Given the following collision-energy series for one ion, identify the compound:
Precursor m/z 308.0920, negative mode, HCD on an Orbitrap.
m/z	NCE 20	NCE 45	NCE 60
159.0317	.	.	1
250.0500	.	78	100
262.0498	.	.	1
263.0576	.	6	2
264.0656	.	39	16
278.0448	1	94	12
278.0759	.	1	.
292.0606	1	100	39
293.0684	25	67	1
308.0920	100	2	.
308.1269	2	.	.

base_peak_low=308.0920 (C18H14NO4-); base_peak_high=250.0500 (C15H8NO3-)
1. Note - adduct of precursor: [M-H]-
2. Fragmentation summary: 293.0684 C17H11NO4-, 292.0606 C17H10NO4-, 278.0448 C16H8NO4-, 264.0656 C16H10NO3-, 250.0500 C15H8NO3-
3. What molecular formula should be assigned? C18H15NO4
4. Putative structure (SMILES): COc1cc2[nH]cc(C(=O)c3ccccc3)c(=O)c2cc1OC
